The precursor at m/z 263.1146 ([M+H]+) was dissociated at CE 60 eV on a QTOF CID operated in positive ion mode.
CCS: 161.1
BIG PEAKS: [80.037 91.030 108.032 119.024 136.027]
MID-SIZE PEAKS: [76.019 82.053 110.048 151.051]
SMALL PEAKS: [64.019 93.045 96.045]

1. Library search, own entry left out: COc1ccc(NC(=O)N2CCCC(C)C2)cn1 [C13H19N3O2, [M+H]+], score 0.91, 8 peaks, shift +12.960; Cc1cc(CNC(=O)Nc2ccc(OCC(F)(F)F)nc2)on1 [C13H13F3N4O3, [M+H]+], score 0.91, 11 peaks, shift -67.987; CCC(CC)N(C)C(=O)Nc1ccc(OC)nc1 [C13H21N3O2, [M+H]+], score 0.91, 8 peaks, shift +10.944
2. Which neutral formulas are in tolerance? C12H14N4O3 (+2.8 ppm), C10H16F2N4S (+3.6 ppm), C8H18F3N2O2P (+5.8 ppm), C6H16F2N4O5 (-5.9 ppm); 16 CHNOPSFCl formulas within 10 ppm
3. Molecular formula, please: C12H14N4O3
4. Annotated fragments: 151.051 C7H7N2O2+; 136.027 C6H4N2O2+; 119.024 C6H3N2O+; 110.048 C5H6N2O+; 108.032 C5H4N2O+; 91.030 C5H3N2+; 82.053 C4H6N2+; 80.037 C4H4N2+
5. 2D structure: O(C)c1ccc(NC(=O)NCc2cc(C)no2)cn1
